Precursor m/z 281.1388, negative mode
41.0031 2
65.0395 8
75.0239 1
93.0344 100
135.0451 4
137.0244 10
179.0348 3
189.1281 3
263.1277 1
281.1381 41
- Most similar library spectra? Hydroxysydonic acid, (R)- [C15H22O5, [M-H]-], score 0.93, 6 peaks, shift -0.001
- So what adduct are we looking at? [M-H]-
- If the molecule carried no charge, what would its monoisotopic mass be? 282.1467
- Elemental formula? C15H22O5
- Which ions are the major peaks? 189.1281 C13H17O-; 179.0348 C9H7O4-; 137.0244 C7H5O3-; 135.0451 C8H7O2-; 93.0344 C6H5O-; 65.0395 C5H5-
- Which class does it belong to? Lipids and lipid-like molecules > Prenol lipids > Sesquiterpenoids
- NP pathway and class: Terpenoids; Sesquiterpenoids; Bisabolane sesquiterpenoids
- Can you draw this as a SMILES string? C(C)(CO)CCCC(C)(O)c1ccc(C(=O)O)cc1O
- Identified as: 12-Hydroxysydonic acid
- MS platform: Orbitrap ID-X, MSn scans merged into one pseudo-MS2
- Energy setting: stepped or merged NCE 20/40/45/60
